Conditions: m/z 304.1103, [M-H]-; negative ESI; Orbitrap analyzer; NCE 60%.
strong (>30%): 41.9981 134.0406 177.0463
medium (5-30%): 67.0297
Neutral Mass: 305.1176
Formula: C15H16FN3O3
Precursor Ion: C15H15FN3O3-
Fragments: 134.0406 C8H5FN-, 67.0297 C3H3N2-, 41.9981 CNO-
Diagnostic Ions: 41.9981 = cyanate
Smiles: [nH]1c(C(=O)N2CCC(O)(C(N)=O)CC2)cc2c(F)cccc12
